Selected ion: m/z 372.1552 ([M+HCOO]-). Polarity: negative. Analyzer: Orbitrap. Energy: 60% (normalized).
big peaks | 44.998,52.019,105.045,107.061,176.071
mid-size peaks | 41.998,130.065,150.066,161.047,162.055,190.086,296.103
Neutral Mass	327.1583
Precursor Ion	C19H22N3O5-
Fragments	176.071 C10H10NO2-, 161.047 C9H7NO2-, 107.061 C6H7N2-, 105.045 C6H5N2-, 52.019 C3H2N-
Diagnostic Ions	41.998 = cyanate
Formula	C18H21N3O3
Smiles	COc1cc2c(cc1OC)C(NC(=O)c1n[nH]c3c1CCC3)CC2
